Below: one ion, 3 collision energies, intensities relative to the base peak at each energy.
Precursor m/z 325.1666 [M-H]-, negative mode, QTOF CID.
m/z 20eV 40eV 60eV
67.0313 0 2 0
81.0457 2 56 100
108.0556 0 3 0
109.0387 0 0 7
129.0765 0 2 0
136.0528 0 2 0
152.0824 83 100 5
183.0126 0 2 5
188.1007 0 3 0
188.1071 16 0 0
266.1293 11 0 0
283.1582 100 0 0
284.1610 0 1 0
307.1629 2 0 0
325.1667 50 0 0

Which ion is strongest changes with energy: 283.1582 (C16H19N4O-) at the low end, 81.0457 (C4H5N2-) at the high end.
Question: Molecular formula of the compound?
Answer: C18H22N4O2
Question: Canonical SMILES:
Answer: c1ccc2c(c1)C(CC(=O)NCc1cncn1C)N(C(C)=O)CC2
